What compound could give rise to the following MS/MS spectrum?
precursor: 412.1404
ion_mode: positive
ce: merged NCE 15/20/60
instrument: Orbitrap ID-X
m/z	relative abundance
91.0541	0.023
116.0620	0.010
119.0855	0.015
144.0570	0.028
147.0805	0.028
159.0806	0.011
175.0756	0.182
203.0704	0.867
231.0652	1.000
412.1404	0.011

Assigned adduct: [M+H]+. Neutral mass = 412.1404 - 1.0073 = 411.1331 Da.
Filtering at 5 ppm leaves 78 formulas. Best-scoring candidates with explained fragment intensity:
C19H22FNO8 +0.4 ppm, 100%
C15H21N7O5S +1.5 ppm, 100%
C16H23ClN7O2P -2.0 ppm, 100%
C13H23F2N7O2S2 +2.1 ppm, 100%
C22H21NO7 +3.2 ppm, 100%
Rather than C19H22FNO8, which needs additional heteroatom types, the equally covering C22H21NO7 is selected (+3.2 ppm, RDBE 13).
Observed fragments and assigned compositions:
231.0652 C13H11O4+, loss of C9H11NO3
203.0704 C12H11O3+, loss of C10H11NO4
175.0756 C11H11O2+, loss of C11H11NO5
Suggested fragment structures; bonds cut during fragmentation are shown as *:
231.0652 *C(=O)Cc1c(C)c2c(O)cc(C)cc2oc1=O
203.0704 *Cc1c(C)c2c(O)cc(C)cc2oc1=O
175.0756 *c1c(C)c2c(*)cc(C)cc2oc1=O
Identification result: EiM07-29502 (C22H21NO7) with SMILES Cc1cc(O)c2c(C)c(CC(=O)NC(Cc3ccc(O)cc3)C(=O)O)c(=O)oc2c1.
A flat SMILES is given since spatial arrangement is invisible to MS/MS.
